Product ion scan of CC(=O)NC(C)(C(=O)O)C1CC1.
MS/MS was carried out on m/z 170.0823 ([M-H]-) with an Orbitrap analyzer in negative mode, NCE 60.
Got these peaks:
41.998 100 CNO-
58.029 88 C2H4NO-
41.003 27 C2HO-
57.034 19 C3H5O-
69.034 4 C4H5O-
128.071 4 C6H10NO2-
